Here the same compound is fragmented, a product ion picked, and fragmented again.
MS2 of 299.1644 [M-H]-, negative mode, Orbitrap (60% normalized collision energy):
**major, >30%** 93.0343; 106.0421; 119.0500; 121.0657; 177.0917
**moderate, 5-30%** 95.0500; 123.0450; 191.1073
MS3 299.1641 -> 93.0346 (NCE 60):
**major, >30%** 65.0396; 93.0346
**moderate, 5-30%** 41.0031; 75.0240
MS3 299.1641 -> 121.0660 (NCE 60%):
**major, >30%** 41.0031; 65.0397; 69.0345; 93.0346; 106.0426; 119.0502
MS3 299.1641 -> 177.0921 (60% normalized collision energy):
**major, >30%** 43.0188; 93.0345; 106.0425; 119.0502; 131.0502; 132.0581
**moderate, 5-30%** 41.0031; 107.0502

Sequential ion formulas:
C19H23O3- -(C13H18O2)-> C6H5O-
C19H23O3- -(C11H14O2)-> C8H9O-
C19H23O3- -(C8H10O)-> C11H13O2-
What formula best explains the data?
C19H24O3
Compound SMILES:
Oc1ccc(CCCCC(O)CCc2ccc(O)cc2)cc1
Proposed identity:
(+)-Centrolobol
